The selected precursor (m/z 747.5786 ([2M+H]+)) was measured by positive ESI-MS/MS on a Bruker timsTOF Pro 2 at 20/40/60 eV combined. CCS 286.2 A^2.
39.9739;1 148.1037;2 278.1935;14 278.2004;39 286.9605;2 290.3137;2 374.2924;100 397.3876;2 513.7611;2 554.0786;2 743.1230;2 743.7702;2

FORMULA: C21H35N5O
RDBE: 7
SMILES: CCC1(C)CCN(c2nnc(C(=O)N3CCCC3)n2CC2CCC(C)C2)C1
